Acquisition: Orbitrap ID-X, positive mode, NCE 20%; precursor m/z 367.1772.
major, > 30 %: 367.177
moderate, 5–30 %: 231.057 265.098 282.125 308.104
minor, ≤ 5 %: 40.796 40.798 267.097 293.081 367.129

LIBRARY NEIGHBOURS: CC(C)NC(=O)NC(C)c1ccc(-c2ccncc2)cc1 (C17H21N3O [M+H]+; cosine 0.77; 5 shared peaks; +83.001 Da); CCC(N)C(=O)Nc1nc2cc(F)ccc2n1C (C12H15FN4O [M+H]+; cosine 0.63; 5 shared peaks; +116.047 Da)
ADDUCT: [M+H]+
CANDIDATE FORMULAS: C13H28ClN6O2P (-0.2 ppm), C20H22N4O3 (+2.0 ppm), C18H24F2N4S (+2.6 ppm), C10H20F2N10O3 (+3.1 ppm), C20H30O2S2 (+3.3 ppm); 35 CHNOPSFCl formulas within 5 ppm
FORMULA: C20H22N4O3
FRAGMENTS: 308.104 C17H14N3O3+, 282.125 C16H16N3O2+, 265.098 C16H13N2O2+
CLASS: Organoheterocyclic compounds > Diazanaphthalenes > Benzodiazines
SMILES: N(CCC)C(=O)N1N=C(c2ccc(N)cc2)c2cc3c(cc2C1C)OCO3
